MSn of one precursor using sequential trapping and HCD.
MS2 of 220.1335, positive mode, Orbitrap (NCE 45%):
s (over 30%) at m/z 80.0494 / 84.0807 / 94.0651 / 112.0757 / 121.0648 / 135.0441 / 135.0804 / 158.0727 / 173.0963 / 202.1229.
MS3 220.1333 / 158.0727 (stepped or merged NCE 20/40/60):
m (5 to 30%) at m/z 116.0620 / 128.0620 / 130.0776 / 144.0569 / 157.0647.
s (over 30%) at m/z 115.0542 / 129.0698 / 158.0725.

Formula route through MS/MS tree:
C13H18NO2+, minus C2H8NO gives C11H10O+
ADDUCT: [M+H]+
FORMULA: C13H17NO2
SMILES: COc1ccc(C(=O)C2CCNCC2)cc1
